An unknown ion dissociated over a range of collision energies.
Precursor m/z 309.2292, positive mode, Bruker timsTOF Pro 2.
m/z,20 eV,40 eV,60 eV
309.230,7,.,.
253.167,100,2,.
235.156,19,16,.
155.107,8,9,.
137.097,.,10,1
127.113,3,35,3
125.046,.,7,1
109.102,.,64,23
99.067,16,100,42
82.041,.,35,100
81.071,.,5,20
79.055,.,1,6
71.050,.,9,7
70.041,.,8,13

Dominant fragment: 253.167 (C12H21N4O2+) at low energy, 82.041 (C3H4N3+) at high energy.
Fragmented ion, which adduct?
[M+H]+
Assign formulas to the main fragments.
253.167 C12H21N4O2+, 235.156 C12H19N4O+, 137.097 C9H13O+, 127.113 C8H15O+, 109.102 C8H13+, 99.067 C3H7N4+, 82.041 C3H4N3+, 81.071 C6H9+
Composition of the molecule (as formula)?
C16H28N4O2
Record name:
N-[(1-tert-butyl-1H-1,2,4-triazol-5-yl)methyl]-2-(propan-2-yl)oxane-3-carboxamide
Enter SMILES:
CC(C)C1OCCCC1C(=O)NCc1ncnn1C(C)(C)C
